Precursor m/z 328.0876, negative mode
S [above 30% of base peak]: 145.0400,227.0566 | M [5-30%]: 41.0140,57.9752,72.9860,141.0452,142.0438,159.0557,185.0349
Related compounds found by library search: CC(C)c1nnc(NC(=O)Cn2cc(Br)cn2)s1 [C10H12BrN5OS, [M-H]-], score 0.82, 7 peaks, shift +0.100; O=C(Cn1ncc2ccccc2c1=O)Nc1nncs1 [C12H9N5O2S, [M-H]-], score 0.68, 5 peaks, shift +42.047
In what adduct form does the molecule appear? [M-H]-
Give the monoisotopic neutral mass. 329.0946
Molecular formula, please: C15H15N5O2S
Rings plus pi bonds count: 11
SMILES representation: CCCc1nnc(NC(=O)Cn2cnc3ccccc3c2=O)s1
Which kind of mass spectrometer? Orbitrap ID-X
Which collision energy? NCE 60
